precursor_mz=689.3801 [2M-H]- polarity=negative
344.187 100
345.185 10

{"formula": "C20H27NO4", "instrument": "Bruker timsTOF Pro 2", "collision_energy": "20 eV", "ccs": "260.8"}
